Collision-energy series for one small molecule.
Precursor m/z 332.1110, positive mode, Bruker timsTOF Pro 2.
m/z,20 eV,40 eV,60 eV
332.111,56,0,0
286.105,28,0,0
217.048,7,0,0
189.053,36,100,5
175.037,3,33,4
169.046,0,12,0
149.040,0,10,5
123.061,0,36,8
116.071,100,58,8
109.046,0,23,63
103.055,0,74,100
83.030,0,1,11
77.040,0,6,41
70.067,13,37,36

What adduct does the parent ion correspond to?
[M+H]+
Peak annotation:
286.105 C14H15F3NO2+; 189.053 C9H8F3O+; 175.037 C8H6F3O+; 169.046 C9H7F2O+; 116.071 C5H10NO2+; 70.067 C4H8N+
Proposed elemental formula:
C15H16F3NO4
Give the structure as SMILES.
O=C(O)C1CCCN1C(=O)CCc1ccccc1OC(F)(F)F
